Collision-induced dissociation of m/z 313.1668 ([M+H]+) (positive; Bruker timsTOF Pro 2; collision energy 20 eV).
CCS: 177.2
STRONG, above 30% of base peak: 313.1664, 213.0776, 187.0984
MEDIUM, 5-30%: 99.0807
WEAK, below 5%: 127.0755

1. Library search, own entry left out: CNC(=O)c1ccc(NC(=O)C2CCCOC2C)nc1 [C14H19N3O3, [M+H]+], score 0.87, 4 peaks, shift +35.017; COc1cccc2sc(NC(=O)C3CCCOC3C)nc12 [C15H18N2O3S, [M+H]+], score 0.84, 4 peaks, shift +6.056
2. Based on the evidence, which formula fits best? C17H20N4O2
3. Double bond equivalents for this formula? 10
4. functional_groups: amide, nitrile, benzene ring, imidazole
5. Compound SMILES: CCn1c(NC(=O)C2CCCOC2C)nc2cc(C#N)ccc21
